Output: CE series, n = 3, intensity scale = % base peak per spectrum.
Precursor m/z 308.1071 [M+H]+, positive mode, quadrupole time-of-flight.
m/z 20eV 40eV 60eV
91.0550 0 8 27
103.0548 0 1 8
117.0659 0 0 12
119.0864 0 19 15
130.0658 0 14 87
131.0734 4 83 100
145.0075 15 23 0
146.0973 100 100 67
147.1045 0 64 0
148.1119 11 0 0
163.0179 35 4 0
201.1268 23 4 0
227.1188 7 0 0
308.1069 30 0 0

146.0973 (C10H12N+) is most intense at low collision energy but is overtaken by 131.0734 (C9H9N+) at high collision energy.
fragments: 148.1119 C10H14N+, 147.1045 C10H13N+, 146.0973 C10H12N+, 145.0075 C4H5N2O2S+, 131.0734 C9H9N+, 130.0658 C9H8N+, 119.0864 C9H11+, 91.0550 C7H7+
formula: C14H17N3O3S
smiles: Cc1cc2c(cc1C)N(S(=O)(=O)c1c(N)noc1C)CC2
name: 4-[(5,6-dimethyl-2,3-dihydro-1H-indol-1-yl)sulfonyl]-5-methyl-1,2-oxazol-3-amine
